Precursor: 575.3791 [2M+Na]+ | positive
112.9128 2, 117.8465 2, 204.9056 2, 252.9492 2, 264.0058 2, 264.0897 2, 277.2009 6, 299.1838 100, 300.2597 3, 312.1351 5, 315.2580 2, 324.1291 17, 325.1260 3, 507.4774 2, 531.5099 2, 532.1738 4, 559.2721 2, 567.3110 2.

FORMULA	C15H24N4O
FRAGMENTS	299.1838 C15H24N4NaO+
INSTRUMENT	Bruker timsTOF Pro 2
COLLISION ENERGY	20 eV
CCS	231.0
